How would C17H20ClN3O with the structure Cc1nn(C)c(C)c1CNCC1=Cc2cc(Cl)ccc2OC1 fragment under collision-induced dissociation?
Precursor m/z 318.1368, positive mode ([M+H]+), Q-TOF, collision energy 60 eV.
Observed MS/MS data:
> 80.0501/105 = C5H6N+
> 81.0576/23 = C5H7N+
> 82.0654/109 = C5H8N+
> 94.0653/317 = C6H8N+
> 96.0809/206
> 97.0755/37 = C5H9N2+
> 107.0616/45
> 108.0680/162 = C6H8N2+
> 109.0766/20 = C6H9N2+
> 111.0914/106 = C6H11N2+
> 115.0541/193 = C9H7+
> 116.0619/206 = C9H8+
> 121.0760/27 = C7H9N2+
> 123.0920/1000 = C7H11N2+
> 124.0881/42 = C6H10N3+
> 144.0577/107
> 179.0273/38 = C10H8ClO+
